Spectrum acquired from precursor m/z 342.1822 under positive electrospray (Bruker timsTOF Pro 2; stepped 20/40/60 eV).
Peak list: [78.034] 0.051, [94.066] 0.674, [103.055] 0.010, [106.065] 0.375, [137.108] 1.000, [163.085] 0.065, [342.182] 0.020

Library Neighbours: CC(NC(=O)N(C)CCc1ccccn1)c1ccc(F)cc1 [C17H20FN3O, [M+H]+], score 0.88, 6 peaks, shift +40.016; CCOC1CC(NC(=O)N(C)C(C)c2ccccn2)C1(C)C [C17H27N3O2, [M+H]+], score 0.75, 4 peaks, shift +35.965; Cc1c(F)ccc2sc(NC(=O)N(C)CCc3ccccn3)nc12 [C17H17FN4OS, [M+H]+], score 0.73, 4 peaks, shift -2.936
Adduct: [M+H]+
Formula: C19H23N3O3
Smiles: COc1cccc2c1OCC(NC(=O)N(C)CCc1ccccn1)C2
